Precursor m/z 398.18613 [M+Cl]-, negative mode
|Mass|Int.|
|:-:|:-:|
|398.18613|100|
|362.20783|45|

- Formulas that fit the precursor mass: C12H29N9O2S (+0.7 ppm), C19H35ClFNS (+1.2 ppm), C18H34ClNO4 (-2.5 ppm), C19H29N3O4 (+2.5 ppm), C17H26FN7O (-4.3 ppm); 14 CHNOPSFCl formulas within 5 ppm
- Deduce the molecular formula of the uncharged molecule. C19H29N3O4
- Which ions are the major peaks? 362.20783 C19H28N3O4-
- Which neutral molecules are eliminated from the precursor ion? ClH (hydrogen chloride) to 362.20783
- In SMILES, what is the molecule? C1COCCN1C1(CNC(=O)C(C)NC(=O)c2ccoc2)CCCCC1
- MS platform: Orbitrap ID-X
- Energy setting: NCE 20
